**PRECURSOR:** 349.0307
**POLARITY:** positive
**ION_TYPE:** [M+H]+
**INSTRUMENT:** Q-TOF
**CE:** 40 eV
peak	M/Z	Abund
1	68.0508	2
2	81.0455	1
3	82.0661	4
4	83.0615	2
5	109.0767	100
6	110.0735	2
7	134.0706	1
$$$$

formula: C14H13BrN4O2
precursor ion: C14H14BrN4O2+
fragments: 109.0767 C6H9N2+
smiles: Cn1nccc1CCn1c(-c2cccc(Br)c2)noc1=O
